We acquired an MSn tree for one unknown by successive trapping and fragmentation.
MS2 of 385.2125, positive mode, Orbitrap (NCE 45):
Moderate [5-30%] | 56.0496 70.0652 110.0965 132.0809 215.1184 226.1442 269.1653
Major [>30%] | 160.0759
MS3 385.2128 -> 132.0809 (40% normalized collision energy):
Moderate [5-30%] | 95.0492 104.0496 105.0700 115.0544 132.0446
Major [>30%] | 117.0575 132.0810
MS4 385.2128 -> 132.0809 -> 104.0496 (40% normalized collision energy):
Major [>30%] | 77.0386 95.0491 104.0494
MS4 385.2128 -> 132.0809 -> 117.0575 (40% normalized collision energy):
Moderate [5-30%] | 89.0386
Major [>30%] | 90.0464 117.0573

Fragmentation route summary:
C22H29N2O4+ -(C13H19NO4)-> C9H10N+ -(C2H4)-> C7H6N+
C22H29N2O4+ -(C13H19NO4)-> C9H10N+ -(CH3)-> C8H7N+
Determine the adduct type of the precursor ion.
[M+H]+
What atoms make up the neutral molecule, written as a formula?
C22H28N2O4
Is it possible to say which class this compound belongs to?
Indolizidines
What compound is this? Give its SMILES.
CCC1CN2CCC3(C(=O)Nc4ccccc43)C2CC1C(=COC)C(=O)OC
